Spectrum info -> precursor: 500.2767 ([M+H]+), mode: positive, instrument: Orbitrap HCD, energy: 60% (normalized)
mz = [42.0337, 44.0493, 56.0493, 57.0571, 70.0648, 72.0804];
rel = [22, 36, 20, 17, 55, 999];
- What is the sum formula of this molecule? C28H33N7O2
- Assigned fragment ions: 72.0804 C4H10N+, 70.0648 C4H8N+, 44.0493 C2H6N+
- Detected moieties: amide; methoxy; tertiary amine; aniline nitrogen; benzene ring; indole; pyrimidine
- Compound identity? osimertinib
- Inferred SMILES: C=CC(=O)Nc1cc(Nc2nccc(-c3cn(C)c4ccccc34)n2)c(OC)cc1N(C)CCN(C)C
